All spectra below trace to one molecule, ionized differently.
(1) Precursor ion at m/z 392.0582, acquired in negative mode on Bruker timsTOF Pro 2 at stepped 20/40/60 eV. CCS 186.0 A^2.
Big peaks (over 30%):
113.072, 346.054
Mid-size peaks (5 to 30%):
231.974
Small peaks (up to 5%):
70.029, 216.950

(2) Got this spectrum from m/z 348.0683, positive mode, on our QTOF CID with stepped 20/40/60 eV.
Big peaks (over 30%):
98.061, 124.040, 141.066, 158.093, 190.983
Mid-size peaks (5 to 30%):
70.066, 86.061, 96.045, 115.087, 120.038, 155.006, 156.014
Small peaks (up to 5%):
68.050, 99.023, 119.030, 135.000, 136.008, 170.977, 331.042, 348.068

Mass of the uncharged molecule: 347.0600 from 392.0582 as [M+HCOO]-, 347.0610 from 348.0683 as [M+H]+.
Candidate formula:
C14H16Cl2FN3O2
Exercise: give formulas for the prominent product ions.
from the [M+H]+ precursor, 190.983 C8H6Cl2F+, 158.093 C6H12N3O2+, 141.066 C6H9N2O2+, 124.040 C6H6NO2+, 98.061 C5H8NO+
Name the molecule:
N1-[1-(2,4-dichloro-5-fluorophenyl)ethyl]pyrrolidine-1,3-dicarboxamide
Please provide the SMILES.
CC(NC(=O)N1CCC(C(N)=O)C1)c1cc(F)c(Cl)cc1Cl
